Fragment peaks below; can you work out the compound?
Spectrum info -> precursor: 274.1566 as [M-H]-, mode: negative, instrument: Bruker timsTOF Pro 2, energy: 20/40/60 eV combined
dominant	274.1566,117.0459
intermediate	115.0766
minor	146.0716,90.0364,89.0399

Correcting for [M-H]-, the parent compound comes out at 274.1566 + 1.0073 = 275.1639 Da.
Accurate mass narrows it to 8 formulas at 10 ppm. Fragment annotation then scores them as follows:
C15H21N3O2 +1.8 ppm, 100%
C12H22FN3O3 -2.3 ppm, 12%
C13H26NO3P -4.2 ppm, 92%
C14H26ClNO2 -4.8 ppm, 92%
C8H18FN9O +7.4 ppm, 14%
m/z 146.0716 fits C15H21N3O2 (as C8H8N3-) and rules out C13H26NO3P.
Fragment-based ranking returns C15H21N3O2; error = +1.8 ppm, RDBE = 7.
Assign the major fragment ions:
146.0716 C8H8N3-, loss of C7H12O2
117.0459 C7H5N2-, loss of C8H15NO2
115.0766 C6H11O2-, loss of C9H9N3
Assigned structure c1cccn2ncc(CNCC(CC)(CC)C(=O)O)c12; molecular formula C15H21N3O2.
